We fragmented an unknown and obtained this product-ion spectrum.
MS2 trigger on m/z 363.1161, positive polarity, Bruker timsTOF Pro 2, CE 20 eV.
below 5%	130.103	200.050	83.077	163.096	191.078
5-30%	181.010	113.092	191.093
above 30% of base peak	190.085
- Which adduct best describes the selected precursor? [M+H]+
- Peak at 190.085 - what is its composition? C11H12NO2+
- Single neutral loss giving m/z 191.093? C7H4F2NO2
- From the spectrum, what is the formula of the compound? C18H16F2N2O4
- What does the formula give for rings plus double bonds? 11
- Structure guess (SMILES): CC(NC(=O)c1c(O)cc(F)cc1F)c1ccc(N2CCOC2=O)cc1
- Name: 2,4-difluoro-6-hydroxy-N-{1-[4-(2-oxo-1,3-oxazolidin-3-yl)phenyl]ethyl}benzamide
